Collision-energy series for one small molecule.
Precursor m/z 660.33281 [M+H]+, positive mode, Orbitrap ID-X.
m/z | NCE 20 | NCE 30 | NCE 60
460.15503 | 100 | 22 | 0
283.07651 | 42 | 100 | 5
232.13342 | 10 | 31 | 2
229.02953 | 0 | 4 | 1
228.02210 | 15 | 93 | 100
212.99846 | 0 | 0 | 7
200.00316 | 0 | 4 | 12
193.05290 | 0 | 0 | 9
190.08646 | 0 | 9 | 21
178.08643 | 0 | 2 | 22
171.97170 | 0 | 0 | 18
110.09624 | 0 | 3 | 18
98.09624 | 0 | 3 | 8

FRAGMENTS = 460.15503 C24H28Cl2N3O2+, 283.07651 C14H17Cl2N2+, 232.13342 C14H18NO2+, 200.00316 C9H8Cl2N+, 190.08646 C11H12NO2+, 178.08643 C10H12NO2+, 171.97170 C7H4Cl2N+, 110.09624 C7H12N+
FORMULA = C36H51Cl2N3O4
CLASS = Organoheterocyclic compounds > Diazinanes > Piperazines
SMILES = CCCCCCCCCCCC(=O)OCN1C(=O)CCc2ccc(OCCCCN3CCN(c4cccc(Cl)c4Cl)CC3)cc21
NAME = Aripiprazole lauroxil
